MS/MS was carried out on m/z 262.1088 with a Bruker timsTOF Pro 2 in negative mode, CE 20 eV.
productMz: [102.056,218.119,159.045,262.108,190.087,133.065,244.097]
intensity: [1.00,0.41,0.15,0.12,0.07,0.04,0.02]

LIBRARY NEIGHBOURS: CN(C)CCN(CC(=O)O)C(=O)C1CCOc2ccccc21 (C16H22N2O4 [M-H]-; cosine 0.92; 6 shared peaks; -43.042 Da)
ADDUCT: [M-H]-
FORMULA: C14H17NO4
PRECURSOR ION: C14H16NO4-
SMILES: CCN(CC(=O)O)C(=O)C1CCOc2ccccc21
